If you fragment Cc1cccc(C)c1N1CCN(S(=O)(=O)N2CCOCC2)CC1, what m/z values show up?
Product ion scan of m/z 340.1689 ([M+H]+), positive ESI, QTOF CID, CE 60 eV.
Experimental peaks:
77.039	2	C6H5+
79.055	3
105.071	10	C8H9+
132.082	12	C9H10N+
133.089	10	C9H11N+
146.097	2	C10H12N+
148.113	100	C10H14N+
Collision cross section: 175.8
